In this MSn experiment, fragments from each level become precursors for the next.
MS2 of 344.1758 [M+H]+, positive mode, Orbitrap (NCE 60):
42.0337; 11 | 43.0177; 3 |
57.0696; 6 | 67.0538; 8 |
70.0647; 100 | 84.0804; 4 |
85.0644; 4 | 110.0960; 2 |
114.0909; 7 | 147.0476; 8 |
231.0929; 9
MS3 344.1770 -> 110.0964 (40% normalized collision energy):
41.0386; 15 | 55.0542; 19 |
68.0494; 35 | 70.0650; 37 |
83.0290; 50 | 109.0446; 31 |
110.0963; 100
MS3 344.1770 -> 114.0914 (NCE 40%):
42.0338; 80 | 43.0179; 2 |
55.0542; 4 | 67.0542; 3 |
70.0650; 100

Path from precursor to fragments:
C19H23FN3O2+ -(C12H11FN2O2)-> C7H12N+
C19H23FN3O2+ -(C13H11FN2O)-> C6H12NO+
Question: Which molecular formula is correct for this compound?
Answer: C19H22FN3O2
Question: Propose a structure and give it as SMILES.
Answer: O=C(NCC1CCN1C1CCOCC1)c1cc(F)c2ncccc2c1
